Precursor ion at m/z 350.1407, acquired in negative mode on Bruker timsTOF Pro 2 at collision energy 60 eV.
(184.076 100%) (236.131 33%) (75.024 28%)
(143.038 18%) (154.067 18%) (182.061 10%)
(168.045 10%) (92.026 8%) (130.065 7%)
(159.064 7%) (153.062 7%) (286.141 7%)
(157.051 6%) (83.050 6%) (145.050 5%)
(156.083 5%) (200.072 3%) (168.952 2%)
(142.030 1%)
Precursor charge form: [M-H]-. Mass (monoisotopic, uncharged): 351.1482. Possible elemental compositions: C18H22FNO5 (-0.6 ppm), C11H25ClF3N5S (+2.4 ppm), C10H22F4N5O2P (+9.3 ppm); 58 CHNOPSFCl formulas within 10 ppm. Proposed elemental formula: C18H22FNO5. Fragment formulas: 184.076 C12H10NO-, 154.067 C8H9FNO-, 75.024 C6H3-. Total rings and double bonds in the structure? 8. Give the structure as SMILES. O=C(O)c1ccc(C(=O)N2CCC(OCC3CCOC3)CC2)c(F)c1.
